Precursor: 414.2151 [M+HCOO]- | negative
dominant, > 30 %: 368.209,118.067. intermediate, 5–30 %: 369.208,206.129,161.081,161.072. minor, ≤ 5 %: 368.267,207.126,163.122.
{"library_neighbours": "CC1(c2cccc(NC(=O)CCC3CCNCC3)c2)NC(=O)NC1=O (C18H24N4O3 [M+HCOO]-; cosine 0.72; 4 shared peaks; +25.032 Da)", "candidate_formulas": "C20H27N5O2 (+1.1 ppm), C17H31ClF3N3 (+2.8 ppm), C17H33F2NO3S (+5.4 ppm), C18H26F3N5 (+7.8 ppm); 34 CHNOPSFCl formulas within 10 ppm", "formula": "C20H27N5O2", "fragments": "368.209 C20H26N5O2-, 161.072 C9H9N2O-, 118.067 C8H8N-", "neutral_losses": "CH2O2 (formic acid from the adduct) to 368.209", "smiles": "CC(NC(=O)c1cc(C2CC2)nn1C(C)(C)C)c1ccc(NC(N)=O)cc1", "instrument": "Bruker timsTOF Pro 2", "collision_energy": "stepped 20/40/60 eV", "ccs": "220.1"}
